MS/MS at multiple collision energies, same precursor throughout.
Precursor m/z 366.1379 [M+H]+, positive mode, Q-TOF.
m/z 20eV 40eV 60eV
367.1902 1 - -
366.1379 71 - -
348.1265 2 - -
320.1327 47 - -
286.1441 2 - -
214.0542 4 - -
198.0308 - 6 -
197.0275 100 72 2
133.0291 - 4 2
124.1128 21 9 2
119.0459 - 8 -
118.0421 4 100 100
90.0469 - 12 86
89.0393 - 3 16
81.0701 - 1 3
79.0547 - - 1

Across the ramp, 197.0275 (C9H9O3S+) is the base peak at the low end and 118.0421 (C8H6O+) at the high end.
Fragmentation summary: 320.1327 C17H22NO3S+; 197.0275 C9H9O3S+; 124.1128 C8H14N+; 118.0421 C8H6O+; 90.0469 C7H6+; 89.0393 C7H5+. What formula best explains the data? C18H23NO5S. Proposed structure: C12CCCCC1CC(C(=O)O)N2C(=O)c1ccc(CS(C)(=O)=O)cc1. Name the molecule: 1-[4-(methanesulfonylmethyl)benzoyl]-octahydro-1H-indole-2-carboxylic acid.
